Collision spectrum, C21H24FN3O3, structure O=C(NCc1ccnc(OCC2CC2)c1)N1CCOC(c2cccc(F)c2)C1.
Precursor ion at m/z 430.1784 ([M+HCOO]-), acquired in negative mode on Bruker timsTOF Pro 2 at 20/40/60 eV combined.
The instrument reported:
strong (>30%): 180.0827 [C10H11FNO-] 384.1728 [C21H23FN3O3-]
medium (5-30%): 137.0404 [C8H6FO-] 150.0721 [C9H9FN-] 203.0825 [C11H11N2O2-]
weak (<5%): 95.0292 [C6H4F-] 148.0761 [C9H10NO-] 246.1246 [C13H16N3O2-]
